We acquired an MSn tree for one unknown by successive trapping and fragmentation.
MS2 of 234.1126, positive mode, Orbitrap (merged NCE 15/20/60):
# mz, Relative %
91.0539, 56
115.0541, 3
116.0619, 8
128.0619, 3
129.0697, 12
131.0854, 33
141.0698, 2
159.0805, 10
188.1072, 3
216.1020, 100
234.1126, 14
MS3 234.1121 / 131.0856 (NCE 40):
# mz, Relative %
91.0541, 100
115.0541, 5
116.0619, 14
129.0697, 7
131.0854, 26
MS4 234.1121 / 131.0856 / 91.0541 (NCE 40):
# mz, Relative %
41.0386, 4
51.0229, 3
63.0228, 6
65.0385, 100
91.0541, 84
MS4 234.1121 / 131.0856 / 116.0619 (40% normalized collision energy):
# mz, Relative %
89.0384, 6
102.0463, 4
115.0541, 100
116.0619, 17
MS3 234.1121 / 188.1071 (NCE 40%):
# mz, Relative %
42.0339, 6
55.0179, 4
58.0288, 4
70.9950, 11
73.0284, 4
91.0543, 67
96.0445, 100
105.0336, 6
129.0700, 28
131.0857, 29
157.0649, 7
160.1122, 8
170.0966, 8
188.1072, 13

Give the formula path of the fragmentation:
C13H16NO3+, minus C3H5NO3 gives C10H11+, minus C3H4 gives C7H7+
C13H16NO3+, minus C3H5NO3 gives C10H11+, minus CH3 gives C9H8+
C13H16NO3+, minus CH2O2 gives C12H14NO+
adduct	[M+H]+
formula	C13H15NO3
name	3-benzyl-1-methyl-2-oxopyrrolidine-3-carboxylic acid
smiles	CN1CCC(Cc2ccccc2)(C(=O)O)C1=O
